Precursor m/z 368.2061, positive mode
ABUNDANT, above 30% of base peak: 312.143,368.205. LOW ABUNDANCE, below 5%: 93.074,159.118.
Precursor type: [M+Na]+
What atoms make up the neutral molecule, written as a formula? C18H27N5O2
Which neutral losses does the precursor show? C4H8 (butene) to 312.143
Enter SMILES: CCCc1cc(N2CCC(C(=O)OC(C)(C)C)CC2)n2ncnc2n1
Instrument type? Bruker timsTOF Pro 2
CE: 20/40 eV combined
Collision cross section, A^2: 208.0
